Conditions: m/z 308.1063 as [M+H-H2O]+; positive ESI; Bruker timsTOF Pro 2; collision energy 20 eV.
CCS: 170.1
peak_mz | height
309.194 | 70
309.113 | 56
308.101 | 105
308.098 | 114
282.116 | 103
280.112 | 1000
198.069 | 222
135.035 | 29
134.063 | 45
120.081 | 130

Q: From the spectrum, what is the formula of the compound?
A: C16H20ClNO4
Q: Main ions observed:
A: 280.112 C15H19ClNO2+; 198.069 C10H13ClNO+; 134.063 C8H8NO+; 120.081 C8H10N+
Q: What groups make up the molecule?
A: carboxylic acid; amide; benzene ring; pyrrolidine; aryl chloride
Q: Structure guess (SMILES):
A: O=C(O)CCCCC(=O)N1CCC(Oc2cccc(Cl)c2)C1
